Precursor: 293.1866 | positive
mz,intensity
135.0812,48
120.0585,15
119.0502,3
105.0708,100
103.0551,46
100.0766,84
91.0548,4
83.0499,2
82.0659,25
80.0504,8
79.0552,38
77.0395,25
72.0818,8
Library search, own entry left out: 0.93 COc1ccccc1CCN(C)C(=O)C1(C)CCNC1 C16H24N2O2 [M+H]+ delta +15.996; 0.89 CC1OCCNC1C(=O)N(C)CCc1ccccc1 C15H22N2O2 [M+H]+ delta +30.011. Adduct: [M+H]+. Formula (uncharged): C16H24N2O3. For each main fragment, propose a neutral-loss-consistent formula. 135.0812 C9H11O+, 105.0708 C8H9+, 100.0766 C5H10NO+. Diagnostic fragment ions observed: 91.0548 = benzyl/tropylium; 77.0395 = phenyl. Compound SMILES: COc1ccccc1CCN(C)C(=O)C1NCCOC1C. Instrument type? Bruker timsTOF Pro 2. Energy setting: 60 eV. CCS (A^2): 160.9.
